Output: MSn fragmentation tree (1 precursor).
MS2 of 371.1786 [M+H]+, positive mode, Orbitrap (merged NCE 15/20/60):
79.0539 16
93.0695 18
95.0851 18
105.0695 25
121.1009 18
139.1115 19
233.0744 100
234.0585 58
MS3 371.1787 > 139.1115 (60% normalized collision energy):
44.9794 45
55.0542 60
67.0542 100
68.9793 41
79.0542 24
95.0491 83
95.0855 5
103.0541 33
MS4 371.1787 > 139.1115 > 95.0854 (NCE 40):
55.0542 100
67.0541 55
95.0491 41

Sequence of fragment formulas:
C21H27N2O2S+ -(C12H12N2OS)-> C9H15O+ -(C2H4O)-> C7H11+
{"formula": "C21H26N2O2S", "smiles": "Cc1ccc(Cc2nc(C(=O)NC3CCOC4(CCCC4)C3)cs2)cc1"}
